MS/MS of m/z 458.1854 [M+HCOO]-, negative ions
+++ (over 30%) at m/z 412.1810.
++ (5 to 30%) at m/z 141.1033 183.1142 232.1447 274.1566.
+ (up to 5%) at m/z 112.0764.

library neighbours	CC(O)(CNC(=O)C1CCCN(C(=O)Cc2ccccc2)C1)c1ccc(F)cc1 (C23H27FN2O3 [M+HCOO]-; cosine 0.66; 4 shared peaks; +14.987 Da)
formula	C23H28ClN3O2
precursor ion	C24H29ClN3O4-
smiles	CC(=O)N1CCC(NC(=O)CN(c2ccccc2)C(C)c2ccc(Cl)cc2)CC1
instrument	Bruker timsTOF Pro 2
collision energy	20/40/60 eV combined
ccs	213.0
